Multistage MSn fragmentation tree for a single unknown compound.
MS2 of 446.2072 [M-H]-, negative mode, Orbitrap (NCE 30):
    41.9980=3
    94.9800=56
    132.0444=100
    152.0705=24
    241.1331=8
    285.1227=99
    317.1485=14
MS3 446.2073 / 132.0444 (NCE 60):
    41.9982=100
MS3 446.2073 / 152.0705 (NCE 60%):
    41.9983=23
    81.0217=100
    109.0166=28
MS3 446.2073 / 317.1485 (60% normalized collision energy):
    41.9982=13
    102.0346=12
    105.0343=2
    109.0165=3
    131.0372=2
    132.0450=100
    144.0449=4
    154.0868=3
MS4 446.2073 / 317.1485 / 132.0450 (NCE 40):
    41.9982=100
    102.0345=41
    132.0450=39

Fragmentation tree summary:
C26H28N3O4-, minus C18H22N2O3 gives C8H6NO-
C26H28N3O4-, minus C18H18N2O2 gives C8H10NO2-
C26H28N3O4-, minus C9H7N gives C17H21N2O4-, minus C9H15NO3 gives C8H6NO-
1. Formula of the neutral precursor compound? C26H29N3O4
2. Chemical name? EiM08-03966
3. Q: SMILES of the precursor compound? COC(=O)C(Cc1c[nH]c2ccccc12)NC(=O)C(CC(C)C)N1Cc2ccccc2C1=O
